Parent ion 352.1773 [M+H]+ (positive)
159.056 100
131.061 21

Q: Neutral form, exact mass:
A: 351.1695
Q: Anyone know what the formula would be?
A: C19H21N5O2
Q: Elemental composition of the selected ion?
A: C19H22N5O2+
Q: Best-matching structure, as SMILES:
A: COc1ccnc(N2CCN(C(=O)c3ccc4c(c3)ncn4C)CC2)c1
Q: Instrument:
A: Bruker timsTOF Pro 2
Q: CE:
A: 40 eV
Q: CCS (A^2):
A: 180.1
